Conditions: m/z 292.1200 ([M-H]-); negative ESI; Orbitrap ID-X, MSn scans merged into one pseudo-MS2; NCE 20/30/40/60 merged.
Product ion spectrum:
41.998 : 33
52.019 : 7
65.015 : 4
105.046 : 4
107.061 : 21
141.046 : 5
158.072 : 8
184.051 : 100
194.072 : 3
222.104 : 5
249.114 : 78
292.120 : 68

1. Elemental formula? C16H15N5O
2. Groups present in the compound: amide, benzene ring, pyrazole
3. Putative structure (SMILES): c1cc(-c2cccc(NC(=O)c3n[nH]c4c3CCC4)c2)[nH]n1
